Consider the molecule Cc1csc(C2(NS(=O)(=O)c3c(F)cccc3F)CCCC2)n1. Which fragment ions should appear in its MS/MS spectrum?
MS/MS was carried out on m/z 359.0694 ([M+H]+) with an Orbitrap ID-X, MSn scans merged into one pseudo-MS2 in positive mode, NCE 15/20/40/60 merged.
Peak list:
(44.9794 6), (65.0386 3) "C5H5+", (67.0542 24) "C5H7+", (72.0028 4), (73.0106 9), (100.0215 26) "C4H6NS+", (112.0215 7) "C5H6NS+", (137.0295 3) "C7H7NS+", (138.0373 5) "C7H8NS+", (150.0373 3) "C8H8NS+", (164.0530 3) "C9H10NS+", (166.0686 100) "C9H12NS+"
